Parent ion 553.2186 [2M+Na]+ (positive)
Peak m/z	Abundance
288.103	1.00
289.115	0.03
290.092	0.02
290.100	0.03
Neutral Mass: 265.1136
Formula: C14H19NO2S
Precursor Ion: C28H38N2NaO4S2+
Fragments: 288.103 C14H19NNaO2S+
Rdbe: 6
Instrument: Bruker timsTOF Pro 2
Collision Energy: 20 eV
Ccs: 233.5
